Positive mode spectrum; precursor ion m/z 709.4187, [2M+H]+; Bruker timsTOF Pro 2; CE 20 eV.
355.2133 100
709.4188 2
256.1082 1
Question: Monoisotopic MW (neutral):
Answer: 354.2056
Question: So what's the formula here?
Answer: C20H26N4O2
Question: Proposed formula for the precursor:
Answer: C40H53N8O4+
Question: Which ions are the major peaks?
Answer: 355.2133 C20H27N4O2+
Question: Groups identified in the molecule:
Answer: amide, aniline nitrogen, benzene ring
Question: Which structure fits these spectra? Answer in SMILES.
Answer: Cc1cc(C(=O)NC2CCCCC2)ccc1NCc1nnc(C2CC2)o1
